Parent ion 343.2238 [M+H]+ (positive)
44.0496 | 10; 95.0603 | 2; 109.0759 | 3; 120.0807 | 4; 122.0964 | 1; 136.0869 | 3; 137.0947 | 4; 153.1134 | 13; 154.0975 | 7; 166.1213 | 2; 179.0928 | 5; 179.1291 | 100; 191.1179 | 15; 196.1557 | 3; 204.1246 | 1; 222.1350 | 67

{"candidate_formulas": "C18H26N6O (-0.8 ppm), C10H30N8O3S (+1.1 ppm), C13H26F4N6 (+3.0 ppm), C17H30N2O5 (+3.1 ppm); 12 CHNOPSFCl formulas within 5 ppm", "formula": "C18H26N6O", "fragments": "222.1350 C10H16N5O+; 191.1179 C11H15N2O+; 179.1291 C9H15N4+; 153.1134 C7H13N4+; 44.0496 C2H6N+", "groups": "urea; benzene ring; pyrimidine", "smiles": "Cc1cc(N(C)C)nc(NCCNC(=O)Nc2ccc(C)c(C)c2)n1", "instrument": "Orbitrap ID-X", "collision_energy": "60% (normalized)"}
